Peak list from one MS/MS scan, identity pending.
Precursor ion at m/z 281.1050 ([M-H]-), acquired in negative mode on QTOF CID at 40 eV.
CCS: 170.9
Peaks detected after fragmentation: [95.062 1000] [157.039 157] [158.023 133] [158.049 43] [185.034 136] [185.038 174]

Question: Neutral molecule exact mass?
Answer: 282.1117
Question: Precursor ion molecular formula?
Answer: C15H13N4O2-
Question: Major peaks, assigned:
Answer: 185.034 C10H5N2O2-; 157.039 C9H5N2O-; 95.062 C5H7N2-
Question: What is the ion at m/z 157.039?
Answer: C9H5N2O-
Question: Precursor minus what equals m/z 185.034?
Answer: C5H8N2
Question: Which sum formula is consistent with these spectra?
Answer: C15H14N4O2
Question: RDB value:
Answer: 11
Question: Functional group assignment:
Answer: amide, benzene ring, pyrazole
Question: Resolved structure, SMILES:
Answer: c1coc(-c2cccc(NC(=O)c3cc(C)nn3C)c2)n1
